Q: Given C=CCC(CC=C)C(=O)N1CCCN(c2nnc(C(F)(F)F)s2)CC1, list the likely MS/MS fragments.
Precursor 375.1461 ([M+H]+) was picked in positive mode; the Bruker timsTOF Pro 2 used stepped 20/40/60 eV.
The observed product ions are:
67.0547	152	C5H7+
77.0388	54	C6H5+
79.0548	89	C6H7+
91.0550	25
93.0706	76
95.0864	474	C7H11+
123.0811	35	C8H11O+
182.0004	104	C4H3F3N3S+
196.0158	64	C5H5F3N3S+
210.0316	187	C6H7F3N3S+
225.0424	37	C6H8F3N4S+
236.0468	66	C8H9F3N3S+
253.0735	999	C8H12F3N4S+
255.0692	60
375.1470	797	C16H22F3N4OS+
CCS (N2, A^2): 173.3
